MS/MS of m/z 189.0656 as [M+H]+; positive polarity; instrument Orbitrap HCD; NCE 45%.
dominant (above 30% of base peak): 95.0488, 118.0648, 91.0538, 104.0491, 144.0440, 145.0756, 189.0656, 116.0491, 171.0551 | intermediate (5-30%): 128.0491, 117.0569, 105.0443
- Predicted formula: C10H8N2O2
- Can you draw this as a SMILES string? c1(C(=O)O)cnn(-c2ccccc2)c1
